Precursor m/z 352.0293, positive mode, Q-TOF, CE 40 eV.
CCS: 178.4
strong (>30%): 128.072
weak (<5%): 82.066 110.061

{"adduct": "[M+H]+", "formula": "C14H14BrN3O3", "precursor_ion": "C14H15BrN3O3+", "fragments": "128.072 C6H10NO2+; 110.061 C6H8NO+", "groups": "carboxylic acid; tertiary amine; benzene ring; pyrrolidine; aryl bromide", "smiles": "O=C(O)C1CCN(Cc2nc(-c3cccc(Br)c3)no2)C1"}
